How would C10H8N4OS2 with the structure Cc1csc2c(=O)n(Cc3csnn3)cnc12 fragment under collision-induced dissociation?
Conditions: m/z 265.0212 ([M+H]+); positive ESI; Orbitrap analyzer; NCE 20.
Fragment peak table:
70.9949=70
151.0323=55 <C7H7N2S+>
167.0272=999 <C7H7N2OS+>
204.9646=23
209.0200=185
237.0149=32
265.0209=176 <C10H9N4OS2+>
